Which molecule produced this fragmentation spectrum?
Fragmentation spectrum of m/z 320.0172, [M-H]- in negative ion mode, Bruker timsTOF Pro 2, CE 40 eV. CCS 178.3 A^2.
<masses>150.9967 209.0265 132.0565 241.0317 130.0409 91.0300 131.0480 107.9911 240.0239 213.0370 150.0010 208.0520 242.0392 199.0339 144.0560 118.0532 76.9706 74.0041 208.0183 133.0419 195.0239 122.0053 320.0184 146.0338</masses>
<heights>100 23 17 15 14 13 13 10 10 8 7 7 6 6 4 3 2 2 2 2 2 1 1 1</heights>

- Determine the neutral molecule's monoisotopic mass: 321.0242
- Precursor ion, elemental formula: C13H10N3O3S2-
- Assign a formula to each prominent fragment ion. 241.0317 C12H7N3OS-; 150.9967 C6H3N2OS-; 132.0565 C7H6N3-; 130.0409 C7H4N3-; 107.9911 C5H2NS-
- Which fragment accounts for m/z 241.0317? C12H7N3OS-
- Interpret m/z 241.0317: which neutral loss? CH3O2S
- So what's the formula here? C13H11N3O3S2
- Rings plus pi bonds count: 10
- Anyone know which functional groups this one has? aniline nitrogen, sulfonamide, benzene ring, thiophene
- 2D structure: CS(=O)(=O)Nc1cccc(-c2noc(-c3ccsc3)n2)c1
